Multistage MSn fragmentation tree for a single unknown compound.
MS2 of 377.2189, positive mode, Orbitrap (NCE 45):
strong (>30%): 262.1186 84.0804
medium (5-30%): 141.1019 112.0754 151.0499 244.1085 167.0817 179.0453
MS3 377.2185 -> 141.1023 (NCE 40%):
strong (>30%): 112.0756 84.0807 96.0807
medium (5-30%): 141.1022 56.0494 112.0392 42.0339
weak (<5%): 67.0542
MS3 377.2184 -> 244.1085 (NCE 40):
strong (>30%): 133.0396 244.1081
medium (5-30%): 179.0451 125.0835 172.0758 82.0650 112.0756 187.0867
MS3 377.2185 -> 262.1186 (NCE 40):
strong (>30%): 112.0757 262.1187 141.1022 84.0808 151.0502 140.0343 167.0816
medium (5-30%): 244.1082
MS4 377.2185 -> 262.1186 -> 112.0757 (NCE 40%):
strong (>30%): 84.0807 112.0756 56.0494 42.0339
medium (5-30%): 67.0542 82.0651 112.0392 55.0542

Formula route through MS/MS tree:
C19H29N4O4+ -(C12H16N2O3)-> C7H13N2O+
C19H29N4O4+ -(C6H15NO2)-> C13H14N3O2+
C19H29N4O4+ -(C6H13NO)-> C13H16N3O3+ -(C7H6N2O2)-> C6H10NO+
What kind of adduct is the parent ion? [M+H]+. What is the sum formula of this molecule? C19H28N4O4. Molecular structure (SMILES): CC1CN(CC2CCCN2C(=O)CNC(=O)c2ncccc2O)CC(C)O1.
